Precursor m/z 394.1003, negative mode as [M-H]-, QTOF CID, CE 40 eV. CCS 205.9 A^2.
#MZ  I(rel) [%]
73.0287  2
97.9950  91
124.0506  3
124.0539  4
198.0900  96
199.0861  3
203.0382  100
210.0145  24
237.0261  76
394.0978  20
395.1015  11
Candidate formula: C18H22ClN3O3S
Which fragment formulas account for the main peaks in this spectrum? 237.0261 C11H10ClN2S-; 210.0145 C10H9ClNS-; 97.9950 C3H2N2S-
Structure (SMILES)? n1cc(Cc2ccc(C)c(Cl)c2)sc1NC(=O)N1CCOC(COC)C1
Library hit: N-{5-[(3-chloro-4-methylphenyl)methyl]-1,3-thiazol-2-yl}-2-(methoxymethyl)morpholine-4-carboxamide
